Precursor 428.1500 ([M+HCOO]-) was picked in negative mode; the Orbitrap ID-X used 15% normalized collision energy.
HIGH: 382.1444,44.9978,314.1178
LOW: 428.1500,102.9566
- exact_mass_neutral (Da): 383.1515
- Determine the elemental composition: C17H25N3O5S
- Candidate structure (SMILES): O=C(NCCN1CCS(=O)(=O)CC1)C1CCCCN1C(=O)c1ccco1
